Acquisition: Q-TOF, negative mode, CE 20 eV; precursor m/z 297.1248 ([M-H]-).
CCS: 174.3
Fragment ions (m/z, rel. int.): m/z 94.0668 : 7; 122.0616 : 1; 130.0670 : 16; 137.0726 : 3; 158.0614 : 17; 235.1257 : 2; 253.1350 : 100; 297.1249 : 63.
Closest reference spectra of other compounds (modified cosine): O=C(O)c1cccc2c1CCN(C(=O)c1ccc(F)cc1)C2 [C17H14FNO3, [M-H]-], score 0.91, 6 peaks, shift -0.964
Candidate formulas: C17H18N2O3 (+1.1 ppm), C11H24Cl2N4O (-2.1 ppm), C12H18F4N2O2 (+5.5 ppm), C12H27ClN2S2 (+5.6 ppm); 33 CHNOPSFCl formulas within 10 ppm
Give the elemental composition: C17H18N2O3
Structure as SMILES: Cc1ccc(C(=O)N2Cc3ccccc3CC2C(=O)O)n1C
Which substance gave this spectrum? 2-(1,5-dimethyl-1H-pyrrole-2-carbonyl)-1,2,3,4-tetrahydroisoquinoline-3-carboxylic acid
